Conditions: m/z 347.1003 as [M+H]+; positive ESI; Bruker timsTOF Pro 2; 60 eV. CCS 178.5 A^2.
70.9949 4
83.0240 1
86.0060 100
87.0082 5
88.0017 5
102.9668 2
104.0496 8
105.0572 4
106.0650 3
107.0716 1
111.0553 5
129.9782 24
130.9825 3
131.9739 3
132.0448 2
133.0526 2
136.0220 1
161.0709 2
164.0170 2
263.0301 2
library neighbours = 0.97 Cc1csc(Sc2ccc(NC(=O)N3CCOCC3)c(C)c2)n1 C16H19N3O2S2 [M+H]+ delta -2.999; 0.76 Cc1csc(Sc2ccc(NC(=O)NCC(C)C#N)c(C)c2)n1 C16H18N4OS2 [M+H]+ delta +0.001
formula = C16H18N4OS2
precursor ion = C16H19N4OS2+
groups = nitrile, urea, benzene ring, thiazole
smiles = Cc1csc(Sc2ccc(NC(=O)N(C)CCC#N)c(C)c2)n1
